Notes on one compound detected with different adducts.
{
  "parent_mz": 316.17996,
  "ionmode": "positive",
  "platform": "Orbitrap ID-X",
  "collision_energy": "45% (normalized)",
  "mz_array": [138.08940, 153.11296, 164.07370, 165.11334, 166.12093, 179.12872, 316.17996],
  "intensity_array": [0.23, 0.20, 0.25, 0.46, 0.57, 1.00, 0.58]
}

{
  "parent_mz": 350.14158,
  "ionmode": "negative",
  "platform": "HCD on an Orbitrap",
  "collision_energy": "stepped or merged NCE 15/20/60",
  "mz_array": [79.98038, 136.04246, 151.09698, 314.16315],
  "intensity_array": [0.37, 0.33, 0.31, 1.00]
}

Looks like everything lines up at 315.1727 from 316.17996 as [M+H]+; 315.1722 from 350.14158 as [M+Cl]- neutral.
formula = C13H25N5O2S
smiles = CCCCS(=O)(=O)NCCNc1cc(NCC)nc(C)n1
